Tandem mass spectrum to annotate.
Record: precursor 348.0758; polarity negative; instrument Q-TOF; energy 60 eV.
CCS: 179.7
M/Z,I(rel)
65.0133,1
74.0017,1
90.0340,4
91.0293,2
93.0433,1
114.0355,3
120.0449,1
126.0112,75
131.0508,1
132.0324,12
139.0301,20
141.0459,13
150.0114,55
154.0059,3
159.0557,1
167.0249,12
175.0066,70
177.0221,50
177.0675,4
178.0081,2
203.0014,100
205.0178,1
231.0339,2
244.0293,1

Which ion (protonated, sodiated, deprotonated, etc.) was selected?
[M-H]-
Neutral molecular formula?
C16H16ClN3O4
2D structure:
O=C(O)CC1CN(C(=O)c2cnn(-c3cccc(Cl)c3)c2)CCO1
Exam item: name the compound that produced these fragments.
2-{4-[1-(3-chlorophenyl)-1H-pyrazole-4-carbonyl]morpholin-2-yl}acetic acid
